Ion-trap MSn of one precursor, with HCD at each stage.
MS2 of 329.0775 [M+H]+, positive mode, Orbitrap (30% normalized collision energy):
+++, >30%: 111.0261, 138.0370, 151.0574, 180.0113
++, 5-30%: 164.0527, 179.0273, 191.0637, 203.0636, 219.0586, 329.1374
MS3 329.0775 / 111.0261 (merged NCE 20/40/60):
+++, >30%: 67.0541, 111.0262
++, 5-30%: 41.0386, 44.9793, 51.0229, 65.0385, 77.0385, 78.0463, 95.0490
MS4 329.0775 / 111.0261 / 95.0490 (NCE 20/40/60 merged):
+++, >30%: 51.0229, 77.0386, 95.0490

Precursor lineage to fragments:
C17H17N2OS2+, minus C11H10N2OS gives C6H7S+
FORMULA: C17H16N2OS2
SMILES: O=C(c1nc2ccccc2s1)N(CCc1cccs1)C1CC1
